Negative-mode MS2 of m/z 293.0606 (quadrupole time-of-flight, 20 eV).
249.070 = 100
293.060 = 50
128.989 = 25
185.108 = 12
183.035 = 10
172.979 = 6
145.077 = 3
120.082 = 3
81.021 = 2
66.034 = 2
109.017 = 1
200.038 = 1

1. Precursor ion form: [M-H]-
2. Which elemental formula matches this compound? C13H14N2O4S
3. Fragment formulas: 249.070 C12H13N2O2S-, 183.035 C8H9NO2S-, 128.989 C4H3NO2S-
4. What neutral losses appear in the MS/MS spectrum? CO2 (carbon dioxide) to 249.070
5. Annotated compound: 4-[(2,3-dimethylphenyl)sulfamoyl]-1H-pyrrole-2-carboxylic acid
6. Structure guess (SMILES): Cc1cccc(NS(=O)(=O)c2c[nH]c(C(=O)O)c2)c1C
